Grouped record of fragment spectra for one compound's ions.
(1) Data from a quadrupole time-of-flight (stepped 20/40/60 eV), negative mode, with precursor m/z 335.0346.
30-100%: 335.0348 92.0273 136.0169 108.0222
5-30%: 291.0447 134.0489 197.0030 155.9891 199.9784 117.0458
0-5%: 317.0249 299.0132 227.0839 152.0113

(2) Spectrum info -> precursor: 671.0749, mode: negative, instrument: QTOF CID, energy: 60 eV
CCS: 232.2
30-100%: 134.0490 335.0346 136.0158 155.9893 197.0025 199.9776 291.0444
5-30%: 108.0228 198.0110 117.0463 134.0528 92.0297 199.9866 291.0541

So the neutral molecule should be 336.0419 from 335.0346 as [M-H]-, 336.0411 from 671.0749 as [2M-H]-.
- Formula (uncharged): C14H12N2O6S
- Write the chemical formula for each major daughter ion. from the [M-H]- precursor, 291.0447 C13H11N2O4S-; 136.0169 C7H4O3-; 134.0489 C7H6N2O-; 108.0222 C6H4O2-; 92.0273 C6H4O-
- Please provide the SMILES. NC(=O)c1ccccc1NS(=O)(=O)c1ccc(O)c(C(=O)O)c1
